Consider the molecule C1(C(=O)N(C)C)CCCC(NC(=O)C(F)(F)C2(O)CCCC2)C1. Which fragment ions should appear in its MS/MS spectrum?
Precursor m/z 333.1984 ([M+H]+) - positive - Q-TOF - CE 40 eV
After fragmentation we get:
154.123 1.000 <C9H16NO+> / 72.045 0.413 <C3H6NO+> / 142.066 0.130 <C7H9FNO+> / 81.071 0.066 <C6H9+> / 162.072 0.049
222.129 0.040 <C10H18F2NO2+> / 125.040 0.035 <C7H6FO+>
